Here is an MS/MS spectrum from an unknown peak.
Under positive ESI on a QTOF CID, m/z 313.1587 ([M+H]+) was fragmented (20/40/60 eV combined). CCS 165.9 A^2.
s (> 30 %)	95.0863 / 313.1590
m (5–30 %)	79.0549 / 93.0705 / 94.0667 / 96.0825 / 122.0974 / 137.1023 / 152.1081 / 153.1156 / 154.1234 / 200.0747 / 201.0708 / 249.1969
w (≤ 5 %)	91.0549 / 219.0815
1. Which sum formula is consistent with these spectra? C15H24N2O3S
2. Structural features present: nitrile; sulfonamide; pyrrolidine
3. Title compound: 4-({hexahydrospiro[cyclobutane-1,3'-furo[3,4-b]pyrrol]-1'-yl}sulfonyl)-3,3-dimethylbutanenitrile
4. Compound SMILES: CC(C)(CC#N)CS(=O)(=O)N1CC2(CCC2)C2COCC21
